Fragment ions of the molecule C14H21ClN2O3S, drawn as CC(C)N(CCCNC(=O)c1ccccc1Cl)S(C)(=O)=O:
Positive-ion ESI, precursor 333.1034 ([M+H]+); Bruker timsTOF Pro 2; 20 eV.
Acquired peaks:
big peaks (> 30 %)	138.995 [C7H4ClO+], 196.053 [C10H11ClNO+], 291.057 [C11H16ClN2O3S+]
mid-size peaks (5–30 %)	333.105 [C14H22ClN2O3S+]
small peaks (≤ 5 %)	136.044 [C4H10NO2S+]
CCS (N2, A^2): 170.1
